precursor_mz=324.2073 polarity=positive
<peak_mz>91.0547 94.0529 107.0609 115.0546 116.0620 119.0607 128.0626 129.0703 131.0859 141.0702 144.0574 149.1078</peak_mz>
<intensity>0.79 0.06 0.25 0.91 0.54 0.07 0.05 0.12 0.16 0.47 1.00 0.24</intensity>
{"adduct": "[M+H]+", "candidate_formulas": "C20H25N3O (+0.8 ppm), C19H30ClNO (-4.9 ppm), C14H27F2N3O3 (-6.3 ppm), C14H30ClN3O3 (+7.6 ppm), C13H30N3O4P (+8.1 ppm); 17 CHNOPSFCl formulas within 10 ppm", "formula": "C20H25N3O", "diagnostic_ions": "91.0547 = benzyl/tropylium", "smiles": "CC1C(C(=O)NC(c2ncccn2)C(C)(C)C)C1c1ccccc1", "instrument": "Bruker timsTOF Pro 2", "collision_energy": "60 eV", "ccs": "185.4"}
